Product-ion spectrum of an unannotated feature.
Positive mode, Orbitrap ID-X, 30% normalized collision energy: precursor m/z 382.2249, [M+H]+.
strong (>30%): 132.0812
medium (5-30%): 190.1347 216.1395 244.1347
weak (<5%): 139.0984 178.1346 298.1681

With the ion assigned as [M+H]+, the free molecule has mass 382.2249 - 1.0073 = 381.2176.
Only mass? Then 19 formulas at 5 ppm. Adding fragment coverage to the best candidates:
C18H28FN5O3 0.0 ppm, 98%
C19H32N3O3P -1.3 ppm, 97%
C20H32ClN3O2 -1.8 ppm, 86%
C21H27N5O2 +3.0 ppm, 100%
Result: C21H27N5O2 explains the most MS/MS signal at +3.0 ppm, RDBE 11.
Reading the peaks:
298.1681 C16H20N5O+, loss of C5H8O
244.1347 C15H18NO2+, loss of C6H10N4
216.1395 C14H18NO+, loss of C7H10N4O
139.0984 C6H11N4+, loss of C15H17NO2
132.0812 C9H10N+, loss of C12H18N4O2
Best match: Cc1nnc2n1CCN(C(=O)C1Cc3ccccc3CN1C(=O)CC(C)C)C2 [C21H27N5O2]
